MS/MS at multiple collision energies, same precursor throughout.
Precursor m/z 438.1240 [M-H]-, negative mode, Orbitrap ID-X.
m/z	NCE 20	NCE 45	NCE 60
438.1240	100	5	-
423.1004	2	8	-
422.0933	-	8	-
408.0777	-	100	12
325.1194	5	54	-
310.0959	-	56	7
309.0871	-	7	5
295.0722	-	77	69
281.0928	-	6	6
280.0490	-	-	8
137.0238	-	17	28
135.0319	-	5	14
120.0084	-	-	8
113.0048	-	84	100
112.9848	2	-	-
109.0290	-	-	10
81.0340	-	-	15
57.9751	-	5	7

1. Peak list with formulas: 408.0777 C19H14N5O4S-
2. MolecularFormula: C21H21N5O4S
3. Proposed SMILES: COc1cc(C(=O)Nc2ccc(-c3nn4c(C)nnc4s3)cc2C)cc(OC)c1OC
4. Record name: 3,4,5-trimethoxy-N-[2-methyl-4-(3-methyl[1,2,4]triazolo[3,4-b][1,3,4]thiadiazol-6-yl)phenyl]benzamide
